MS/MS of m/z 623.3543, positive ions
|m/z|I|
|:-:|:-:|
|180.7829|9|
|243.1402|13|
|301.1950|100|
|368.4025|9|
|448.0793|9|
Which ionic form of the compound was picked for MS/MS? [2M+Na]+. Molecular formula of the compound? C18H24N2O2. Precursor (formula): C36H48N4NaO4+. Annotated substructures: amide; benzene ring; indole; piperidine. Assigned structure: CCCOC1CCCN(C(=O)Cc2c[nH]c3ccccc23)C1. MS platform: Bruker timsTOF Pro 2. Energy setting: stepped 20/40/60 eV. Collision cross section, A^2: 235.4.
